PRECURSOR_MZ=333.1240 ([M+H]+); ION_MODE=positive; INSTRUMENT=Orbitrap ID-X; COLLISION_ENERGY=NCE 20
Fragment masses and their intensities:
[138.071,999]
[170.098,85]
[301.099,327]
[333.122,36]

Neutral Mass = 332.1172
Candidate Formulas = C14H21ClF4O2 (+0.3 ppm), C17H17FN2O4 (-1.5 ppm), C13H26Cl2O5 (+3.0 ppm); 37 CHNOPSFCl formulas within 5 ppm
Formula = C17H17FN2O4
Precursor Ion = C17H18FN2O4+
Fragments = 301.099 C16H14FN2O3+; 170.098 C9H13FNO+; 138.071 C8H9FN+
Smiles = COC(CNC(=O)Nc1ccc2c(c1)OCO2)c1cccc(F)c1
